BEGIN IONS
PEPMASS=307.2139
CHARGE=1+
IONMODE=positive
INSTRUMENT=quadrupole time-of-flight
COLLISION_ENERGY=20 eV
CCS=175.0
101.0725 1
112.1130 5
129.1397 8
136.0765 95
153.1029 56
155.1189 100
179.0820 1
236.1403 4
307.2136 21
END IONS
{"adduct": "[M+H]+", "formula": "C16H26N4O2", "smiles": "Cc1cc(C)c(CNC(=O)NC(C)CN2CCCC2)c(=O)[nH]1"}
